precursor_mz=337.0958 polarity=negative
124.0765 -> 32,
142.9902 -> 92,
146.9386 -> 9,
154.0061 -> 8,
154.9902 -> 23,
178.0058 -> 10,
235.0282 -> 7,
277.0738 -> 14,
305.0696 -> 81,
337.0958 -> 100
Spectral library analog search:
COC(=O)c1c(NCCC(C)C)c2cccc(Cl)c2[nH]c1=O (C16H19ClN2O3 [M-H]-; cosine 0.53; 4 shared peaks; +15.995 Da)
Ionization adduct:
[M-H]-
Candidate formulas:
C18H10N8 (+0.7 ppm), C16H19ClN2O4 (-0.8 ppm), C17H20ClFN2S (+3.3 ppm); 40 CHNOPSFCl formulas within 5 ppm
MolecularFormula:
C16H19ClN2O4
Which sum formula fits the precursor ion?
C16H18ClN2O4-
Give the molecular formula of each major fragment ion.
305.0696 C15H14ClN2O3-, 277.0738 C14H14ClN2O2-, 178.0058 C9H5ClNO-, 154.0061 C7H5ClNO-, 124.0765 C7H10NO-
Propose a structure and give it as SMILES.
COC(=O)C1=NN(C(=O)c2cccc(Cl)c2)C(O)(C(C)(C)C)C1
Instrument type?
Orbitrap ID-X
Energy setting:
NCE 20%
